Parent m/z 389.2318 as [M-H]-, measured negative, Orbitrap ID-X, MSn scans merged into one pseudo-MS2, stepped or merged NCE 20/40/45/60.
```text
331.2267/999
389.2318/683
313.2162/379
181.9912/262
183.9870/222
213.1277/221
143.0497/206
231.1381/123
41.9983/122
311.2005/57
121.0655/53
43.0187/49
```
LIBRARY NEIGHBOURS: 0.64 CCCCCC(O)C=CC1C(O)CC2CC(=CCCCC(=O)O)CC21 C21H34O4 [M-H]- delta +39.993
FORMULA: C23H34O5
PRECURSOR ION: C23H33O5-
CLASS: Benzenoids > Benzene and substituted derivatives > Phenoxyacetic acid derivatives
SMILES: CCCCCC(O)CCC1C(O)CC2Cc3c(cccc3OCC(=O)O)CC21
NAME: Treprostinil
